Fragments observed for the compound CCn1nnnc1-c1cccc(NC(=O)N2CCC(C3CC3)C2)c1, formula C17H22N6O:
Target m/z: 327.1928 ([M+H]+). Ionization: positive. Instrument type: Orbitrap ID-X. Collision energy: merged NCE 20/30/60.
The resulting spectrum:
minor (≤ 5 %): 56.0494 [C3H6N+], 44.0495 [C2H6N+], 256.1447
moderate (5–30 %): 55.0541 [C4H7+], 327.1929 [C17H23N6O+], 173.0712 [C10H9N2O+], 67.0540 [C5H7+], 95.0854 [C7H11+], 160.0506, 83.0854 [C6H11+], 188.0820, 216.0883 [C10H10N5O+], 284.1761, 70.0650 [C4H8N+]
major (> 30 %): 112.1120 [C7H14N+], 145.0396 [C8H5N2O+]
